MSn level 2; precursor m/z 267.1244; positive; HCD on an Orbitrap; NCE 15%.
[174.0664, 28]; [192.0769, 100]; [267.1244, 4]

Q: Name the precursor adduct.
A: [M+H]+
Q: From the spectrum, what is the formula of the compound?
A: C15H14N4O
Q: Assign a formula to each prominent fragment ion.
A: 174.0664 C9H8N3O+
Q: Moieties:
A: amide, benzene ring, pyrazole, pyrimidine
Q: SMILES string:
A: Cc1cc(C)n2ncc(C(=O)Nc3ccccc3)c2n1
